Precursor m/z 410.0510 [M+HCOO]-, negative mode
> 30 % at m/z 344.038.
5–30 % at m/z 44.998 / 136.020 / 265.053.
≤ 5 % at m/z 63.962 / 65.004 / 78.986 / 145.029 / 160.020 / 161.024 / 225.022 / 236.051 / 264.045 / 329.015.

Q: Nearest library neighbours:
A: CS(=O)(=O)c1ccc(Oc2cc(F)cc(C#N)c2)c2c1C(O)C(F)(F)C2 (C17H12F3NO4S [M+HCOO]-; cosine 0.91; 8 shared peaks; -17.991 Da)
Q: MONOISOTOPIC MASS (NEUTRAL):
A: 365.0533
Q: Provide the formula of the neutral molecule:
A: C17H13F2NO4S
Q: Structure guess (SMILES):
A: CS(=O)(=O)c1ccc(Oc2cc(F)cc(C#N)c2)c2c1C(O)C(F)C2
Q: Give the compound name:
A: HIF-2alpha-IN-2
Q: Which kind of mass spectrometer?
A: Orbitrap ID-X, MSn scans merged into one pseudo-MS2
Q: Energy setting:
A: stepped or merged NCE 15/20/40/60
